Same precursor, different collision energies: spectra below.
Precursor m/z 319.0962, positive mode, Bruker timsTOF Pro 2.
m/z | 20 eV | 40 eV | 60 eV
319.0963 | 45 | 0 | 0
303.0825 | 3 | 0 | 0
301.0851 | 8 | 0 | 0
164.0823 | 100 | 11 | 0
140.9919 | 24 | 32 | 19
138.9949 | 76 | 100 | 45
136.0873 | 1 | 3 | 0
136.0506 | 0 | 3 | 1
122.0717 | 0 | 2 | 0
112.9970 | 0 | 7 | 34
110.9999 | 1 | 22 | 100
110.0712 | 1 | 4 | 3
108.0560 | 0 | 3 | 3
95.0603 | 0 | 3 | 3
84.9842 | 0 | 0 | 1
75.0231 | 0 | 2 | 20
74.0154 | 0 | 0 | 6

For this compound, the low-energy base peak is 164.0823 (C8H10N3O+) and the high-energy base peak is 110.9999 (C6H4Cl+).
1. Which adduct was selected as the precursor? [M+H]+
2. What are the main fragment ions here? 164.0823 C8H10N3O+, 138.9949 C7H4ClO+, 110.9999 C6H4Cl+, 75.0231 C6H3+
3. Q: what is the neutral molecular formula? C15H15ClN4O2
4. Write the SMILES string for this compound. Cn1cc(N2CCC(NC(=O)c3ccccc3Cl)C2=O)cn1
